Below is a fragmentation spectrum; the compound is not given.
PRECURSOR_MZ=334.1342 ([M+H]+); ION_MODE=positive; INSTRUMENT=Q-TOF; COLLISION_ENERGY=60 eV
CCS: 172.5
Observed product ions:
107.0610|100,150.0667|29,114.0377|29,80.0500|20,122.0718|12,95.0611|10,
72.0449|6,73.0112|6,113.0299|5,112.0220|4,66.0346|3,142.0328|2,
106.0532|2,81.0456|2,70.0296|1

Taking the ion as [M+H]+, the neutral mass is 334.1342 - 1.0073 = 333.1269 Da.
56 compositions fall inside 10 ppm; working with C15H19N5O2S (+2.9 ppm; RDBE 9).
Given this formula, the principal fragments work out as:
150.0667 C7H8N3O+, loss of C8H12N2OS
122.0718 C6H8N3+, loss of C9H12N2O2S
114.0377 C5H8NS+, loss of C10H12N4O2
113.0299 C5H7NS+, loss of C10H13N4O2
112.0220 C5H6NS+, loss of C10H14N4O2
107.0610 C6H7N2+, loss of C9H13N3O2S
95.0611 C5H7N2+, loss of C10H13N3O2S
80.0500 C5H6N+, loss of C10H14N4O2S
72.0449 C3H6NO+, loss of C12H14N4OS
Result: 2-(4-methyl-1,3-thiazol-2-yl)-N-[(2-methylpyrimidin-4-yl)methyl]morpholine-4-carboxamide | C15H19N5O2S | Cc1csc(C2CN(C(=O)NCc3ccnc(C)n3)CCO2)n1
Can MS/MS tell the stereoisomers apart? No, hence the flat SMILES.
